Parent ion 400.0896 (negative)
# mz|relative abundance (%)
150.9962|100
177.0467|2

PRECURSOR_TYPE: [M-H]-. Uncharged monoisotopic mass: 401.0965. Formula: C20H20ClN3O2S. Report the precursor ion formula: C20H19ClN3O2S-. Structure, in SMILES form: O=C(NCCn1cnc2ccsc2c1=O)C1(c2ccc(Cl)cc2)CCCC1. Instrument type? Orbitrap ID-X. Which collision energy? NCE 30%.
